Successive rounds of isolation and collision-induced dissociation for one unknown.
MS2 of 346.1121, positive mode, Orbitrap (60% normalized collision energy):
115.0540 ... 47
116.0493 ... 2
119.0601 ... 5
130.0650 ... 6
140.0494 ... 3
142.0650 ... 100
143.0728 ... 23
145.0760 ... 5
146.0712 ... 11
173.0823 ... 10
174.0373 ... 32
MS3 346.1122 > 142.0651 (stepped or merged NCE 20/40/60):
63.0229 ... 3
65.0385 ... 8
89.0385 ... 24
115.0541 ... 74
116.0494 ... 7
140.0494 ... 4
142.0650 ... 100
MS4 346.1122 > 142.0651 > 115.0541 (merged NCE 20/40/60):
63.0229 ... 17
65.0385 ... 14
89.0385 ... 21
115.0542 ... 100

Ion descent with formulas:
C19H16N5S+ -(C9H8N4S)-> C10H8N+ -(CHN)-> C9H7+
ADDUCT: [M+H]+
FORMULA: C19H15N5S
SMILES: Cn1c2ccccc2n2c(SCc3cnc4ccccc4c3)nnc12
